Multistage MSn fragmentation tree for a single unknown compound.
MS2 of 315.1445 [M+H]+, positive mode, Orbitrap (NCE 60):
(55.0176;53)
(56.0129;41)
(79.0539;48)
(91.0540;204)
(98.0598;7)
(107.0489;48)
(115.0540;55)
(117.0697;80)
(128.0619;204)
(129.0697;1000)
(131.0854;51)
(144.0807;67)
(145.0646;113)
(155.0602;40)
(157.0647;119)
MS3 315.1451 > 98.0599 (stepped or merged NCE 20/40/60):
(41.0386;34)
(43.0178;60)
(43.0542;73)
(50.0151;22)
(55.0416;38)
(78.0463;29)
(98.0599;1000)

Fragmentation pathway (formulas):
C16H19N4O3+ -(C11H11N3O2)-> C5H8NO+
What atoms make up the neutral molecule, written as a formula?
C16H18N4O3
Write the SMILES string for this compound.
O=C(O)C1CN(C(=O)CCn2ccnn2)CC1c1ccccc1
